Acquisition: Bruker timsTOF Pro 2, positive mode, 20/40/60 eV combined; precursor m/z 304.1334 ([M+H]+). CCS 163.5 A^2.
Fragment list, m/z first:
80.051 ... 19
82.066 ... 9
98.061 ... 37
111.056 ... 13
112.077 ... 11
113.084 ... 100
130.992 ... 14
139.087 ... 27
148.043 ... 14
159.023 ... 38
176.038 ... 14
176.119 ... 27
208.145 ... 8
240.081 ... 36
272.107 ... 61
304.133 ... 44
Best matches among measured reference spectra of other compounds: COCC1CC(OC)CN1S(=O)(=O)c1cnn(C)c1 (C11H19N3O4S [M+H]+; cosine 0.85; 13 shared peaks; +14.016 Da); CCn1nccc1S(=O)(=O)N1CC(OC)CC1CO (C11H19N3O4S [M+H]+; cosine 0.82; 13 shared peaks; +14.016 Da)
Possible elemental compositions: C12H21N3O4S (+2.8 ppm), C15H18ClN5 (+3.5 ppm), C18H16F3N (+8.7 ppm), C9H17N7O5 (-9.9 ppm); 37 CHNOPSFCl formulas within 10 ppm
Neutral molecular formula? C12H21N3O4S
Groups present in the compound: methoxy, sulfonamide, pyrrolidine, pyrazole
Translate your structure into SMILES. CCn1nccc1S(=O)(=O)N1CC(OC)CC1COC
